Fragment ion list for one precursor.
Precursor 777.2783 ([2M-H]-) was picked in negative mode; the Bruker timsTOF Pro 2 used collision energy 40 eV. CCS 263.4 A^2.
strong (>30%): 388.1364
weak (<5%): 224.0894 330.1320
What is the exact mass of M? 389.1439. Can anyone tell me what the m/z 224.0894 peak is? C12H12F2NO-. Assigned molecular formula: C21H21F2NO4. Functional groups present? carboxylic acid, amide, benzene ring, aryl fluoride. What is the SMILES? CN(Cc1ccc(OCC(=O)O)cc1)C(=O)C1(c2c(F)cccc2F)CCC1. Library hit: 2-[4-({1-[1-(2,6-difluorophenyl)cyclobutyl]-N-methylformamido}methyl)phenoxy]acetic acid.
